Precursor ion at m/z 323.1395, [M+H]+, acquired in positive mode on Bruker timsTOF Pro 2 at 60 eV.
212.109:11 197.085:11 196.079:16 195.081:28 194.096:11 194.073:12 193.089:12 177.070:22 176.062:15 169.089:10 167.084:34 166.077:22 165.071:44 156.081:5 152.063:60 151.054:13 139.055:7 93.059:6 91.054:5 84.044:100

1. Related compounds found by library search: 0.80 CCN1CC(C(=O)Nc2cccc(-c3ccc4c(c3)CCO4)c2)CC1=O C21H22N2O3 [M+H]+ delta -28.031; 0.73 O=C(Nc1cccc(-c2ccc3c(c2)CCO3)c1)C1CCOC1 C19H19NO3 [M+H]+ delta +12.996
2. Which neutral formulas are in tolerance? C11H20ClFN6O2 (+0.6 ppm), C19H18N2O3 (+1.5 ppm), C18H23ClO3 (-4.2 ppm), C13H20F2N2O5 (-5.6 ppm), C10H23N6O2PS (-5.8 ppm); 48 CHNOPSFCl formulas within 10 ppm
3. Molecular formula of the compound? C19H18N2O3
4. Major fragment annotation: 165.071 C13H9+, 152.063 C12H8+, 84.044 C4H6NO+
5. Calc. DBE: 12
6. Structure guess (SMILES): O=C1CCC(C(=O)Nc2cccc(-c3ccc4c(c3)CCO4)c2)N1
7. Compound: (2R)-N-[3-(2,3-dihydro-1-benzofuran-5-yl)phenyl]-5-oxopyrrolidine-2-carboxamide
